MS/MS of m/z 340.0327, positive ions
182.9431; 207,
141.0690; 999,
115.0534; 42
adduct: [M+H]+
formula: C18H14BrNO
groups: amide, benzene ring, aryl bromide
smiles: O=C(NCc1cccc2ccccc12)c1ccccc1Br
instrument: Orbitrap ID-X
collision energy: 60% (normalized)
